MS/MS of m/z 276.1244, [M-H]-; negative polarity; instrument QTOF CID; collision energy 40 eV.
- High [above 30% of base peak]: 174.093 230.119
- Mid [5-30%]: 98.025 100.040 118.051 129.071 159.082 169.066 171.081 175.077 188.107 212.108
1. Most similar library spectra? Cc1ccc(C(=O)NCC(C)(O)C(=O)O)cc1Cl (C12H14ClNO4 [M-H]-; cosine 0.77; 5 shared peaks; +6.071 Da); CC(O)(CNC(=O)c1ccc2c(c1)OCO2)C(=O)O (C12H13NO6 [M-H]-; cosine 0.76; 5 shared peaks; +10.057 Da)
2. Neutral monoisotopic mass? 277.1314
3. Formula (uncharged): C15H19NO4
4. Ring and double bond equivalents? 7
5. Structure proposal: CC(O)(CNC(=O)C1CCc2ccccc2C1)C(=O)O
